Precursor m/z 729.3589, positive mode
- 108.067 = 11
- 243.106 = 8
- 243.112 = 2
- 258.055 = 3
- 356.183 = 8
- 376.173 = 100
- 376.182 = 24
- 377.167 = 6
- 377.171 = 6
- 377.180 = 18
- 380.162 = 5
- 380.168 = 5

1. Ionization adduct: [2M+Na]+
2. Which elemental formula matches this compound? C19H23N5O2
3. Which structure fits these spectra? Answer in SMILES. O=C1CCCC(C(=O)N2CCCC2CNc2cnc3ccccc3n2)N1
4. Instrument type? Bruker timsTOF Pro 2
5. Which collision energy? 60 eV
6. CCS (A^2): 258.7
